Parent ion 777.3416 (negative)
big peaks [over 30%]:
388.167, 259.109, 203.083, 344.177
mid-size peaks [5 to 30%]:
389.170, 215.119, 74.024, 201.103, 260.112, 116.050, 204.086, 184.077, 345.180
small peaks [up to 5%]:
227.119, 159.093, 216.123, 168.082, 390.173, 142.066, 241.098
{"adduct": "[2M-H]-", "formula": "C23H23N3O3", "precursor_ion": "C46H45N6O6-", "fragments": "388.167 C23H22N3O3-, 344.177 C22H22N3O-, 259.109 C14H15N2O3-, 215.119 C13H15N2O-, 203.083 C11H11N2O2-, 201.103 C12H13N2O-, 116.050 C8H6N-, 74.024 C2H4NO2-", "diagnostic_ions": "74.024 = glycinate", "smiles": "O=C(CCCc1c[nH]c2ccccc12)NC(Cc1c[nH]c2ccccc12)C(=O)O", "instrument": "Bruker timsTOF Pro 2", "collision_energy": "60 eV", "ccs": "265.3"}
